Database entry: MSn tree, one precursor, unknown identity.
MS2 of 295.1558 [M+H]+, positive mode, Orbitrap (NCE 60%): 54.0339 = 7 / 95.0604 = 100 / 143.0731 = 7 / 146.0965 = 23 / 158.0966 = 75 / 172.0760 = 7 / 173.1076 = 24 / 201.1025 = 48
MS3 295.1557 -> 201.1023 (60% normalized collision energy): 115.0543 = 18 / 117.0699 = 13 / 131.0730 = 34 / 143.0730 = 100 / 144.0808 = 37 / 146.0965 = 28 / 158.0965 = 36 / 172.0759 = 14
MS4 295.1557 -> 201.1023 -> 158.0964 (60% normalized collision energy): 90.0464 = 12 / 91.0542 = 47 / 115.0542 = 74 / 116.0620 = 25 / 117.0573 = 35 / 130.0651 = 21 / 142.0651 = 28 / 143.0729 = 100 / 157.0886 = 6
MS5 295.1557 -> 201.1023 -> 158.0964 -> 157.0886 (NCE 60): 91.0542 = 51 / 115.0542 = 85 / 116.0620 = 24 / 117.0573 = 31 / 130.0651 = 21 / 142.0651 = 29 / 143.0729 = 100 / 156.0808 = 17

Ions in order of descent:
C17H19N4O+ -(C5H6N2)-> C12H13N2O+ -(CHNO)-> C11H12N+ -(H)-> C11H11N+
Question: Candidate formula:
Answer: C17H18N4O
Question: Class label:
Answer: N-alkylindoles
Question: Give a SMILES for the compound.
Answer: Cc1[nH]cnc1CN1CCc2c(c3ccccc3n2C)C1=O
Question: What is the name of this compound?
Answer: alosetron
